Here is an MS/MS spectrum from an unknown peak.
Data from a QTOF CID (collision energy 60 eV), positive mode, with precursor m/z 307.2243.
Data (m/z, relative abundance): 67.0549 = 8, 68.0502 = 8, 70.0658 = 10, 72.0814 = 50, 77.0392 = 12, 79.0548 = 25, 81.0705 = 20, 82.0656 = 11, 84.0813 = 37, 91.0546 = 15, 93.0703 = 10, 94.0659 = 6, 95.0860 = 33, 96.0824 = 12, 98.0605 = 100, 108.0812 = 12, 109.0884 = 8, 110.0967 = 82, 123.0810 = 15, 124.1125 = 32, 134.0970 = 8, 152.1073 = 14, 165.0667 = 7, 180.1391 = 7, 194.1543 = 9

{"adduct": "[M+H]+", "fragments": "124.1125 C8H14N+, 110.0967 C7H12N+, 98.0605 C5H8NO+, 95.0860 C7H11+, 84.0813 C5H10N+, 81.0705 C6H9+, 79.0548 C6H7+, 72.0814 C4H10N+", "formula": "C15H26N6O", "groups": "amide, tertiary amine, pyrrolidine", "smiles": "Cn1nnnc1CN1CCCC(CC(=O)N2CCCC2)CC1"}
